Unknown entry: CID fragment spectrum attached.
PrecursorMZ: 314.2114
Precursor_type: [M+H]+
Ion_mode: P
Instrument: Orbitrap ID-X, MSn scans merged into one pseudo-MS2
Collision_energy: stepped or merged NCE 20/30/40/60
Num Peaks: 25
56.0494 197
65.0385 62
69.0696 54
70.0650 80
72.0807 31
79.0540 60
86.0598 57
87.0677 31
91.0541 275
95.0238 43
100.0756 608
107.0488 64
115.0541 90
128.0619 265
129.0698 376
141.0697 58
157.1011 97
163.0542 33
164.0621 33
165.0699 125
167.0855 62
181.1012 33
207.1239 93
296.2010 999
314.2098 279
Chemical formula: C20H27NO2. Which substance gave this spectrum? 1-cyclopentyl-5-(morpholin-4-yl)-1-phenylpent-3-yn-1-ol. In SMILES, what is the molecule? C1(C(O)(CC#CCN2CCOCC2)c2ccccc2)CCCC1.
